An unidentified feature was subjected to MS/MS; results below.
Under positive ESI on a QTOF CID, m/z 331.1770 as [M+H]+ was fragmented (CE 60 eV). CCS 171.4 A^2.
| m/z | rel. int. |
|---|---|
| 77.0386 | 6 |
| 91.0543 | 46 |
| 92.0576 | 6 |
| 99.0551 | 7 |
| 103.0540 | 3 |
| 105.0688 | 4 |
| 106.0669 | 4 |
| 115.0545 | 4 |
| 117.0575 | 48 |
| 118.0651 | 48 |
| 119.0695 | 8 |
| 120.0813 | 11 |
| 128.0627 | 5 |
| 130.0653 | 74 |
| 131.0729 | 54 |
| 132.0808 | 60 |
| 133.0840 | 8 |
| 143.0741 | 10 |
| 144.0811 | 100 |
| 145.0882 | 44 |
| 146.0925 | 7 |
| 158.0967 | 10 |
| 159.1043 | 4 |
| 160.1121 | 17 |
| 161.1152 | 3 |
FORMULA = C17H22N4O3
SMILES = CN1CC(=O)N(CC(=O)NCC2CCN(C)c3ccccc32)C1=O
